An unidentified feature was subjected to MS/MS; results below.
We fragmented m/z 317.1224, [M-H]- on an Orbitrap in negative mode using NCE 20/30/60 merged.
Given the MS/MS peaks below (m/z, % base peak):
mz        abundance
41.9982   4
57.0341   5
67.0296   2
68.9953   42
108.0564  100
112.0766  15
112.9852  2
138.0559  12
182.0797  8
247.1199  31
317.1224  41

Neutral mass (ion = [M-H]-): 317.1224 + 1.0073 = 318.1297 Da.
Candidates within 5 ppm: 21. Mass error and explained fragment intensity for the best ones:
C11H14N10O2 -1.4 ppm, 80%
C13H17F3N4O2 -2.2 ppm, 100%
C10H18N6O6 +2.8 ppm, 66%
C13H23ClN4OS +4.9 ppm, 62%
A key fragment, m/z 68.9953, matches CF3- derived from C13H17F3N4O2 and has no counterpart in C11H14N10O2.
Of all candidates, C13H17F3N4O2 explains the product ions best (-2.2 ppm, RDBE 6).
Proposed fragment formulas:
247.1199 C12H15N4O2-, loss of CHF3
138.0559 C7H8NO2-, loss of C6H8F3N3
112.0766 C6H10NO-, loss of C7H6F3N3O
108.0564 C5H6N3-, loss of C8H10F3NO2
68.9953 CF3-, loss of C12H16N4O2
Assign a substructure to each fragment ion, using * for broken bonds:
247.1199 *C1(O)CCCN(C(=O)Nc2ccnc(C)n2)CC1
138.0559 *C(=O)N1CCCC(*)(O)CC1
112.0766 *N1CCCC(*)(O)CC1
108.0564 *Nc1ccnc(C)n1
Conclusion: 4-hydroxy-N-(2-methylpyrimidin-4-yl)-4-(trifluoromethyl)azepane-1-carboxamide, C13H17F3N4O2, Cc1nccc(NC(=O)N2CCCC(O)(C(F)(F)F)CC2)n1.
